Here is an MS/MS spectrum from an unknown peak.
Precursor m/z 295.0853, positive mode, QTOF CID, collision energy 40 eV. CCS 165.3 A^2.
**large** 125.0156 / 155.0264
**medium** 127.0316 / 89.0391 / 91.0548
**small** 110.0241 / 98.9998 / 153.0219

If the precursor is [M+H]+, then M = 295.0853 - 1.0073 = 294.0780 Da.
Mass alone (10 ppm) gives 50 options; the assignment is C14H15ClN2O3, error +3.1 ppm, RDBE 8.
Going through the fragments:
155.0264 C8H8ClO+, loss of C6H8N2O2
127.0316 C7H8Cl+, loss of C7H8N2O3
125.0156 C7H6Cl+, loss of C7H10N2O3; chlorobenzyl
110.0241 C5H4NO2+, loss of C9H12ClNO
98.9998 C5H4Cl+, loss of C9H12N2O3
91.0548 C7H7+, loss of C7H9ClN2O3; benzyl/tropylium
89.0391 C7H5+, loss of C7H11ClN2O3
Putative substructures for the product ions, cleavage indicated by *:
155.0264 *Cc1cc(Cl)ccc1OC
127.0316 *Cc1cc(Cl)ccc1*
125.0156 *Cc1cc(Cl)ccc1*
110.0241 *C(=O)c1cc(C)no1
Final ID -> c1c(C)noc1C(=O)N(C)Cc1cc(Cl)ccc1OC | C14H15ClN2O3
